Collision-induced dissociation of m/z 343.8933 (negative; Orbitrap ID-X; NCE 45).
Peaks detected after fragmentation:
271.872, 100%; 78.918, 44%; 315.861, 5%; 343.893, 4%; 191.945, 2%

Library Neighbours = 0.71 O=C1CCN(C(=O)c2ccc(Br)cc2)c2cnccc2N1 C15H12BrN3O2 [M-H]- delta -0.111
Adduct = [M-H]-
Formula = C11H9Br2NO2
Neutral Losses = C2H4 (ethylene) to 315.861
Smiles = CCOC(=O)c1cc2c(Br)cc(Br)cc2[nH]1
